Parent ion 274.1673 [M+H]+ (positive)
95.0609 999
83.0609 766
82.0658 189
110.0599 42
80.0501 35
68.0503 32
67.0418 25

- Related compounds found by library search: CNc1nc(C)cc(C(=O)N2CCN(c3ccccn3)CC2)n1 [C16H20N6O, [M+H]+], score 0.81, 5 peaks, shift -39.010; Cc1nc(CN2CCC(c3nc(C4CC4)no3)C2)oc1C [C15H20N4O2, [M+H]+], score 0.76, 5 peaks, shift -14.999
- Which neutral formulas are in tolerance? C14H19N5O (+3.9 ppm), C8H21F2N5O3 (-4.5 ppm), C11H23N5OS (-8.4 ppm), C9H19F4N5 (+8.7 ppm); 10 CHNOPSFCl formulas within 10 ppm
- Write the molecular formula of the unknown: C14H19N5O
- What's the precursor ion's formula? C14H20N5O+
- What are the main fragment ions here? 95.0609 C5H7N2+, 83.0609 C4H7N2+, 82.0658 C5H8N+, 80.0501 C5H6N+, 68.0503 C4H6N+
- Proposed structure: C1(c2nc(C3CC3)no2)CCN(Cc2cncn2C)C1
- MS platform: Bruker timsTOF Pro 2
- Collision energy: 60 eV
- CCS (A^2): 169.1
